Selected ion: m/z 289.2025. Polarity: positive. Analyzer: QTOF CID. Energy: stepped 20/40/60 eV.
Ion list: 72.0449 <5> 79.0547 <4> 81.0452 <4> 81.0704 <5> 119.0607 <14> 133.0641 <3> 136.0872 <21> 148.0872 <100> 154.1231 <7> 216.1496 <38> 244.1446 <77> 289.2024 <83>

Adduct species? [M+H]+. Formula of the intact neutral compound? C16H24N4O. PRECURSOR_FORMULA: C16H25N4O+. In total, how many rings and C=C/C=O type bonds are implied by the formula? 7. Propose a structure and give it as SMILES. CN(C)C(=O)C1(CNc2ccnc(C3CC3)n2)CCCC1.
